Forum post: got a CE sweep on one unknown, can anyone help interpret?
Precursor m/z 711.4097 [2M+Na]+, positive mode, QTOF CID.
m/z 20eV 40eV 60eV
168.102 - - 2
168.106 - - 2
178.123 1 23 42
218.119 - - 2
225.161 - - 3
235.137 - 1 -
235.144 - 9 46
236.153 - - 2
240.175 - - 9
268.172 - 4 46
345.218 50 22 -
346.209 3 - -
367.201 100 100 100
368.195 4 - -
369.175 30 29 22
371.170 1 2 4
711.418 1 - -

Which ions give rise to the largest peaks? 235.144 C13H19N2O2+; 178.123 C11H16NO+. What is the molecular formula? C20H28N2O3. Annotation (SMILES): COc1ccc(C2CCN(C(=O)CNC(=O)CC3CCCC3)C2)cc1.
